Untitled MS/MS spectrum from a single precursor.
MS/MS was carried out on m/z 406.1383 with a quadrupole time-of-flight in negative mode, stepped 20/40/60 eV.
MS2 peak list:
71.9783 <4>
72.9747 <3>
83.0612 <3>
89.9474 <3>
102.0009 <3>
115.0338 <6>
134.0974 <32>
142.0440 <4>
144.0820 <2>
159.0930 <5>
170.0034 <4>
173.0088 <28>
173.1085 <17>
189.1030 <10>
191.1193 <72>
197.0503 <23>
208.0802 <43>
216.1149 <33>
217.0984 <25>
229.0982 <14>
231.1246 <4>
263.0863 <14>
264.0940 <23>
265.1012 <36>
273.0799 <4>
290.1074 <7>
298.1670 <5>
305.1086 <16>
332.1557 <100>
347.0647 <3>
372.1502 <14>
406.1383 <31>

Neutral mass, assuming [M-H]-: 406.1383 + 1.0073 = 407.1456 Da.
Considering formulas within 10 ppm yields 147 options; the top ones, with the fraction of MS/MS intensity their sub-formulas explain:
C15H26FN5O3S2 -1.3 ppm, 92%
C18H25N5O2S2 +1.5 ppm, 97%
C13H20F3N9OS -1.9 ppm, 89%
C18H25N5O2S2 accounts for the largest share of fragment intensity and is selected (+1.5 ppm, RDBE 9).
Key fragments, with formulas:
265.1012 C13H17N2O2S-, loss of C5H7N3S
217.0984 C12H13N2O2-, loss of C6H11N3S2
191.1193 C11H15N2O-, loss of C7H9N3OS2
173.1085 C11H13N2-, loss of C7H11N3O2S2
134.0974 C9H12N-, loss of C9H12N4O2S2
Explained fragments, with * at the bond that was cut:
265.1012 *SCC(=O)NCC(=O)Nc1c(C)cc(C)cc1C
217.0984 *C(=O)NCC(=O)Nc1c(C)cc(C)cc1C
191.1193 *NCC(=O)Nc1c(C)cc(C)cc1C
134.0974 *Nc1c(C)cc(C)cc1C
Output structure N(C(=O)CNC(=O)CSc1nnc(NC(C)C)s1)c1c(C)cc(C)cc1C, formula C18H25N5O2S2.
